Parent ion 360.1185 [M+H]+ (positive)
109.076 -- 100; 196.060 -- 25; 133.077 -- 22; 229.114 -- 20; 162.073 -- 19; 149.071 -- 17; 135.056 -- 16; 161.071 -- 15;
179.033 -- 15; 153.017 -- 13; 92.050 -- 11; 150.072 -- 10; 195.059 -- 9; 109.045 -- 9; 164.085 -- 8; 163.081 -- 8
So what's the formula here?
C18H18FN3O2S
Best-matching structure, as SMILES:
Cc1ccc(NC(=O)C2CSC(Cc3ccccc3F)C(=O)N2)nc1
Instrument:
Bruker timsTOF Pro 2
Which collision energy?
40 eV
CCS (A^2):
186.3
